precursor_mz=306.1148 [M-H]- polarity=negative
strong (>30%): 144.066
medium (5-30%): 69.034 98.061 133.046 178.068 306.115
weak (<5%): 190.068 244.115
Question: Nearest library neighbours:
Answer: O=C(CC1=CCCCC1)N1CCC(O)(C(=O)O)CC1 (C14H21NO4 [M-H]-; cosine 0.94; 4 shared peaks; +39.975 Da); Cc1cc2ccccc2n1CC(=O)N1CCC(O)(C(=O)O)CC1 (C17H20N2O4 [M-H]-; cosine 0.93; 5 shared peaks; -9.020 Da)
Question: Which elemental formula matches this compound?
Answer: C16H18FNO4
Question: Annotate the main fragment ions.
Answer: 178.068 C10H9FNO-, 144.066 C6H10NO3-, 133.046 C9H6F-, 98.061 C5H8NO-, 69.034 C4H5O-
Question: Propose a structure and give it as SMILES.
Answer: C1Cc2cc(F)ccc2C1C(=O)N1CCC(O)(C(=O)O)CC1
Question: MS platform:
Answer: Bruker timsTOF Pro 2
Question: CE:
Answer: 40 eV
Question: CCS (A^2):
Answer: 175.8
